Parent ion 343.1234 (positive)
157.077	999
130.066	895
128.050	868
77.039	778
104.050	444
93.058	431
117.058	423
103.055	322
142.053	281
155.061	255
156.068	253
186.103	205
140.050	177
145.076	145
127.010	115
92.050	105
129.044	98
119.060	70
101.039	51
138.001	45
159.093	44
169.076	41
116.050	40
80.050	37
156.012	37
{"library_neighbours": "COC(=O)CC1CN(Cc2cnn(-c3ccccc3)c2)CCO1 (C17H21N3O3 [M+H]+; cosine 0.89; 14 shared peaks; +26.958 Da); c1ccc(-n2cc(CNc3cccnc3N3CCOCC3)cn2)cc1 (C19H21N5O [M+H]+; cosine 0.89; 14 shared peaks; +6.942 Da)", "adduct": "[M+H]+", "formula": "C17H18N4O2S", "groups": "sulfonamide, benzene ring, pyridine, pyrazole", "smiles": "Cc1ccncc1S(=O)(=O)N(C)Cc1cnn(-c2ccccc2)c1", "instrument": "Bruker timsTOF Pro 2", "collision_energy": "60 eV"}
